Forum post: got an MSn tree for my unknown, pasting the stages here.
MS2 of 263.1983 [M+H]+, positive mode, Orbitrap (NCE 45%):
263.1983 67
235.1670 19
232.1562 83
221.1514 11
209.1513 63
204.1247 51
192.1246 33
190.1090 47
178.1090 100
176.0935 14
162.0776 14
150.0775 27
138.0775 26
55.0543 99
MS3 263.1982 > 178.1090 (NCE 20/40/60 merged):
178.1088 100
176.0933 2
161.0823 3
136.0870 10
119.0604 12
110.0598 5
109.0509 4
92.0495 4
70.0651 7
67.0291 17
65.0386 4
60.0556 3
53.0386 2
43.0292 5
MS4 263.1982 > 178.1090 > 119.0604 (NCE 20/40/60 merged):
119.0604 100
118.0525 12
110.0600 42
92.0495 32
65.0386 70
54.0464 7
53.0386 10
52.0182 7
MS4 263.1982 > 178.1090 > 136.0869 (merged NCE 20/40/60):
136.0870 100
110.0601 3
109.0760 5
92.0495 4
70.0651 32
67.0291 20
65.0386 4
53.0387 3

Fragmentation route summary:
C13H23N6+ -(C5H11N)-> C8H12N5+ -(CH5N3)-> C7H7N2+
C13H23N6+ -(C5H11N)-> C8H12N5+ -(CH2N2)-> C7H10N3+
What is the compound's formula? C13H22N6
Top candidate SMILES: CNC1CCN(c2cc(NCC3CC3)nc(N)n2)C1
Structure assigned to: Adriforant
